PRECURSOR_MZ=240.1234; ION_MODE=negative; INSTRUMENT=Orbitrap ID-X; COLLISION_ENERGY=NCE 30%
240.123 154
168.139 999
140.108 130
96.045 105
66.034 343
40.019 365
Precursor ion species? [M-H]-. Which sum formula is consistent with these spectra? C12H19NO4. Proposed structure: O=C(O)C1CCCN1C(=O)C(=O)C(C)(C)CC.
